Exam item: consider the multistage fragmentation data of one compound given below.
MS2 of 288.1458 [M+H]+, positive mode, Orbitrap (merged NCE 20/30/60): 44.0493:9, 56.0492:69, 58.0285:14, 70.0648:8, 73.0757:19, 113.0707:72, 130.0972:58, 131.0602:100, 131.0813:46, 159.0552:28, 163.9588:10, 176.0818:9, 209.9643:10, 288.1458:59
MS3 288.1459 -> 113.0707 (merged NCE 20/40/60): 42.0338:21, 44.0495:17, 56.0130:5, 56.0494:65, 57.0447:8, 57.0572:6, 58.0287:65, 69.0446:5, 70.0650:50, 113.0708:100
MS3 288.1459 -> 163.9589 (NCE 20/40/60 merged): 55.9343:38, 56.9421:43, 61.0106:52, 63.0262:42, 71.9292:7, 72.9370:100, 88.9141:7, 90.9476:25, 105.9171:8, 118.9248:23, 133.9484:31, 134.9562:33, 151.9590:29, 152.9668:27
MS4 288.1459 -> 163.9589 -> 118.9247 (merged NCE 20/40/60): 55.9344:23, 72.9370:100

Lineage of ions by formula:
C14H18N5O2+ -(C9H9N3O)-> C5H9N2O+
Formula: C14H17N5O2
Which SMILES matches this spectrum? CNC(=O)NC1CN(C(=O)Cc2ccc3cn[nH]c3c2)C1
